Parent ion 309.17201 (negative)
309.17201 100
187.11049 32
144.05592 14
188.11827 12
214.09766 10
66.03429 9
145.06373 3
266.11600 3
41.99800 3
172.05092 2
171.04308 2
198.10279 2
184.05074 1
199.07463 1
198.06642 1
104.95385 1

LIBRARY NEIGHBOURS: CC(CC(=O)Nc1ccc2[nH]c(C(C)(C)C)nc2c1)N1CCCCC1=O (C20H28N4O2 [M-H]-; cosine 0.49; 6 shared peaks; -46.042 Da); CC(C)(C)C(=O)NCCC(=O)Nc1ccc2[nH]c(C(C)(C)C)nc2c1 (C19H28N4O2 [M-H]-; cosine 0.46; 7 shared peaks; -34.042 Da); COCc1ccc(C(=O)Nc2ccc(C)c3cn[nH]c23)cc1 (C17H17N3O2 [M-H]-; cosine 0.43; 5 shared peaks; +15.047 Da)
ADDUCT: [M-H]-
FORMULA: C18H22N4O
GROUPS: amide, benzene ring, imidazole
SMILES: C(c1nc2ccc(NC(=O)C(C)n3cccc3)cc2[nH]1)C(C)C
INSTRUMENT: Orbitrap ID-X
COLLISION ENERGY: NCE 20/60 merged
